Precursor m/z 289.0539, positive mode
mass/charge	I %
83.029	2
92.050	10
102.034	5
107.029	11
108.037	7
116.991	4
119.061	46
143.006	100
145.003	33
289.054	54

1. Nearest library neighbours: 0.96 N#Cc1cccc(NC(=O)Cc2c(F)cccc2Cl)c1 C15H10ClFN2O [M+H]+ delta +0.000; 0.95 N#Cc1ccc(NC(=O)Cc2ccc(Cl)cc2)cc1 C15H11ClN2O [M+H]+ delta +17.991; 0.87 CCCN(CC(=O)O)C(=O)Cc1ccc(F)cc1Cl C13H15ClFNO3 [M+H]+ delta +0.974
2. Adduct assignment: [M+H]+
3. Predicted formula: C15H10ClFN2O
4. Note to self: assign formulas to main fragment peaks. 143.006 C7H5ClF+; 119.061 C7H7N2+; 108.037 C7H5F+; 107.029 C7H4F+; 102.034 C7H4N+; 92.050 C6H6N+
5. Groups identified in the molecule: amide; nitrile; benzene ring; aryl fluoride; aryl chloride
6. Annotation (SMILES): N#Cc1ccc(NC(=O)Cc2c(F)cccc2Cl)cc1
7. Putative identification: 2-(2-chloro-6-fluorophenyl)-N-(4-cyanophenyl)acetamide
8. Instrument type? Bruker timsTOF Pro 2
9. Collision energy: stepped 20/40/60 eV
10. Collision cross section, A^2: 166.5
